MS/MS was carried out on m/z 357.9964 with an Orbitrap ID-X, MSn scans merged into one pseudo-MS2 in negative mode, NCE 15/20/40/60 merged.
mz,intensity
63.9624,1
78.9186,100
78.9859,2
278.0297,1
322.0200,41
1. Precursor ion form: [M+Cl]-
2. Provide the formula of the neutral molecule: C13H14BrN3O2
3. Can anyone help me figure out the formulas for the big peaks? 322.0200 C13H13BrN3O2-; 78.9186 Br-
4. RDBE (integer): 8
5. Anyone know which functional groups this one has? carboxylic acid; aniline nitrogen; benzene ring; imidazole; aryl bromide
6. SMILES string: O=C(O)c1cc(Br)cc(NCCCn2ccnc2)c1
